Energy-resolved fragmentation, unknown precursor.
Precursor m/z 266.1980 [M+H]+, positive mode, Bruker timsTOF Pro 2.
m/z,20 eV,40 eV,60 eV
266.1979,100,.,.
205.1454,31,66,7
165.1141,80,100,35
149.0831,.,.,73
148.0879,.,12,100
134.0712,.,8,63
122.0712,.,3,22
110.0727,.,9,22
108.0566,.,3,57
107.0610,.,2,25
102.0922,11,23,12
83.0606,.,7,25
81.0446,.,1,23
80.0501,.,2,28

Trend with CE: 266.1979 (C13H24N5O+) dominant early, 148.0879 (C8H10N3+) dominant late.
fragments: 205.1454 C11H17N4+, 165.1141 C8H13N4+, 149.0831 C7H9N4+, 148.0879 C8H10N3+, 134.0712 C7H8N3+, 122.0712 C6H8N3+, 110.0727 C5H8N3+, 108.0566 C5H6N3+
formula: C13H23N5O
smiles: Cc1nnc(N2CC(C)N(CCO)C(C)C2)nc1C
